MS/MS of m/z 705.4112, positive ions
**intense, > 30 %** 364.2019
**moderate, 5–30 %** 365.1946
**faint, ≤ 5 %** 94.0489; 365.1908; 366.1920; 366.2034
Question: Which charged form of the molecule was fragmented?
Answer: [2M+Na]+
Question: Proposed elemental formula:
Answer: C20H27N3O2
Question: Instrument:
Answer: Bruker timsTOF Pro 2
Question: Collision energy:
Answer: 20 eV
Question: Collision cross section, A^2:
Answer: 275.8
